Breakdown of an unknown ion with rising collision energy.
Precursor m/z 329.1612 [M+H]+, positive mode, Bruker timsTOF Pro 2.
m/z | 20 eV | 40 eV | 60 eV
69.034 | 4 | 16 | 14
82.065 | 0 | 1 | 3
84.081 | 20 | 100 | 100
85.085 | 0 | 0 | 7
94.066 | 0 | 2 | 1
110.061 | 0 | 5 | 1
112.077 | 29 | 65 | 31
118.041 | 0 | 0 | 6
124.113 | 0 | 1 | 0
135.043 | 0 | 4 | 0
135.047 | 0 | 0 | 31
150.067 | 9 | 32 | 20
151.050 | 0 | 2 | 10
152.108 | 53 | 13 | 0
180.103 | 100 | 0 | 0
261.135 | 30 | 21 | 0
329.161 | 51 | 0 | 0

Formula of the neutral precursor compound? C17H20N4O3. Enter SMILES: COc1ccc(-c2noc(C3CCCN(C(=O)C4CC4)C3)n2)cn1. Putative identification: 5-[5-(1-cyclopropanecarbonylpiperidin-3-yl)-1,2,4-oxadiazol-3-yl]-2-methoxypyridine.
